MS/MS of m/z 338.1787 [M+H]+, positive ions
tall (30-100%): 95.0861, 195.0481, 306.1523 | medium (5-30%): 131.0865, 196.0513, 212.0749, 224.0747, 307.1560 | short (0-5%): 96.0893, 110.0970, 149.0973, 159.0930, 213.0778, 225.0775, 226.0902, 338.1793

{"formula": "C18H27NO3S", "name": "N-{[1-(2-methoxyethyl)cyclobutyl]methyl}-5,6,7,8-tetrahydronaphthalene-2-sulfonamide", "smiles": "COCCC1(CNS(=O)(=O)c2ccc3c(c2)CCCC3)CCC1", "instrument": "Bruker timsTOF Pro 2", "collision_energy": "20 eV", "ccs": "179.9"}
